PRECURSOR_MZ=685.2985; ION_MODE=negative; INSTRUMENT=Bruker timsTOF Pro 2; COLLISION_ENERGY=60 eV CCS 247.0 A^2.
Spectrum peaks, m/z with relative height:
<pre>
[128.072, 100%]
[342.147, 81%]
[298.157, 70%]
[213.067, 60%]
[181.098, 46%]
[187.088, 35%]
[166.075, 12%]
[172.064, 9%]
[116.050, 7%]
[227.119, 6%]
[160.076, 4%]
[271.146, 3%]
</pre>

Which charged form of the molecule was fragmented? [2M-H]-. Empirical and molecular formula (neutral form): C18H21N3O4. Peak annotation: 342.147 C18H20N3O4-; 298.157 C17H20N3O2-; 213.067 C12H9N2O2-; 181.098 C9H13N2O2-; 128.072 C6H10NO2-. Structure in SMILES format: CN(CC(=O)N1CCCC(C(=O)O)C1)C(=O)c1cccc(CC#N)c1.
